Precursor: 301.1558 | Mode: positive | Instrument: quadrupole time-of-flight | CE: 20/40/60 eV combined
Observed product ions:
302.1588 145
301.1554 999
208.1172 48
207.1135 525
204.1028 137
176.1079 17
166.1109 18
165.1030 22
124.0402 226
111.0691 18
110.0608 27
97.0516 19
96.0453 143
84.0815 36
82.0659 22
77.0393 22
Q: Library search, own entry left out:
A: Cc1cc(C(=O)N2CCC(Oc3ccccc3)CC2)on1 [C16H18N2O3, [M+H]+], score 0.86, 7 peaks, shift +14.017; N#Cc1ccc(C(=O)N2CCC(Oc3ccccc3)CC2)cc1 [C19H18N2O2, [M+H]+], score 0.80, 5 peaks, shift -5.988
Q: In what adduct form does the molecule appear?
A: [M+H]+
Q: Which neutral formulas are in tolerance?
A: C11H26Cl2N4O (+0.5 ppm), C16H25ClO3 (-2.3 ppm), C8H22FN6O3P (+3.4 ppm), C17H20N2O3 (+3.8 ppm), C17H20F4 (-5.3 ppm); 32 CHNOPSFCl formulas within 10 ppm
Q: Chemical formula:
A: C17H20N2O3
Q: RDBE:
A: 9
Q: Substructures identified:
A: amide; benzene ring; pyrrolidine
Q: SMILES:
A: C(=O)(c1oc(C)nc1C)N1CCCC1COc1ccccc1
